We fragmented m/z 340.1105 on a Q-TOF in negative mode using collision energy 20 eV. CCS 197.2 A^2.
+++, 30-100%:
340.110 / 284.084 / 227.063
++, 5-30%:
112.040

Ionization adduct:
[M-H]-
Which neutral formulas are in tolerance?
C11H21F5NO3P (-0.4 ppm), C18H16FN3O3 (+0.6 ppm), C17H21ClFNO3 (-4.8 ppm), C13H19N5O4S (+5.9 ppm), C15H20FN3O3S (-9.3 ppm); 64 CHNOPSFCl formulas within 10 ppm
Which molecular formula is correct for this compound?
C18H16FN3O3
Assign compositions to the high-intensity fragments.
284.084 C15H11FN3O2-, 227.063 C13H8FN2O-, 112.040 C5H6NO2-
Enter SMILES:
CCC(=O)NCC(=O)Nc1ccc2nc(-c3ccc(F)cc3)oc2c1
